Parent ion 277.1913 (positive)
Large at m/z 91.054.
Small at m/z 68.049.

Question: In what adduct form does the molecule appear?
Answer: [M+H]+
Question: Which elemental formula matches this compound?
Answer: C16H24N2O2
Question: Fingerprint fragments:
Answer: 91.054 = benzyl/tropylium
Question: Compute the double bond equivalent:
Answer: 6
Question: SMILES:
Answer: CC(C)(C)OC(=O)NC1CCN(Cc2ccccc2)C1
Question: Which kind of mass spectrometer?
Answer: Orbitrap ID-X
Question: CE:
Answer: NCE 60%
